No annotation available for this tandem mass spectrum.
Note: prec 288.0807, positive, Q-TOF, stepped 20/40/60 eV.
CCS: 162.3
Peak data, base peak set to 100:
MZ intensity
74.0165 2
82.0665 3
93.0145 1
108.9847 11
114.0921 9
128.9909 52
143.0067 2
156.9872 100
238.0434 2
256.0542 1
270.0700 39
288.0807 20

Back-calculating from [M+H]+, 288.0807 - 1.0073 yields a neutral mass of 287.0734 Da.
10 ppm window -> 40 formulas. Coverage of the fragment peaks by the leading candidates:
C8H12F3N3O5 +1.8 ppm, 93%
C11H14FN3O3S -2.0 ppm, 95%
C14H13N3O2S +2.0 ppm, 70%
C13H15ClFNO3 +3.4 ppm, 99%
Since C13H15ClFNO3 explains more fragment intensity than any rival, it was chosen (+3.4 ppm, RDBE 6).
Reading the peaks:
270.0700 C13H14ClFNO2+, loss of water (H2O)
156.9872 C7H3ClFO+, loss of C6H13NO2
128.9909 C6H3ClF+, loss of C7H13NO3
114.0921 C6H12NO+, loss of C7H4ClFO2
82.0665 C5H8N+, loss of C8H8ClFO3
Substructures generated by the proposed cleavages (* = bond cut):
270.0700 *CC1CC(OC)CN1C(=O)c1ccc(Cl)c(F)c1
156.9872 *C(=O)c1ccc(Cl)c(F)c1
128.9909 *c1ccc(Cl)c(F)c1
114.0921 *CC1CC(OC)CN1*
Assigned: [(2S,4S)-1-(4-chloro-3-fluorobenzoyl)-4-methoxypyrrolidin-2-yl]methanol / C13H15ClFNO3 / COC1CC(CO)N(C(=O)c2ccc(Cl)c(F)c2)C1
This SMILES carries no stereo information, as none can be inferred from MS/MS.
